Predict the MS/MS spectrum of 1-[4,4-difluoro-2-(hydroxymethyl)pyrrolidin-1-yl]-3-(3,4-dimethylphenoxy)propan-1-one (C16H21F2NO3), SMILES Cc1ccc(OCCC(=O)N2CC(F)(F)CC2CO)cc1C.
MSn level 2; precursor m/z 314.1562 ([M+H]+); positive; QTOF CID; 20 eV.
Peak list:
120.063=0.31
123.081=0.04
135.081=0.20
138.073=1.00
177.092=1.00
192.084=0.52
296.146=0.04
314.157=0.66
CCS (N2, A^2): 171.9
